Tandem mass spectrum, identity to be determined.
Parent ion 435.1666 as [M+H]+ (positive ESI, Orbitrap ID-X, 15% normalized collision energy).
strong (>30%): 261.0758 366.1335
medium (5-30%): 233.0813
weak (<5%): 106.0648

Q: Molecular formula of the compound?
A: C23H22N4O5
Q: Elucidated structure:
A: COc1cc(OC)c2c(C)c(CC(=O)Nc3ccc(Cn4cncn4)cc3)c(=O)oc2c1
